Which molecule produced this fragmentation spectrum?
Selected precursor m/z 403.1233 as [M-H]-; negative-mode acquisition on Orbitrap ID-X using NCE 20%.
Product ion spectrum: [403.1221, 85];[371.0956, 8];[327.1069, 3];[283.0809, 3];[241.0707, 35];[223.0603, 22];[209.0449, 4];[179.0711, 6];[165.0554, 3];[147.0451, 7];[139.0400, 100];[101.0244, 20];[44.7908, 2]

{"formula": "C17H24O11", "name": "11-Methylforsythide", "smiles": "COC(=O)C1=COC(OC2OC(CO)C(O)C(O)C2O)C2C(C(=O)O)CCC12"}
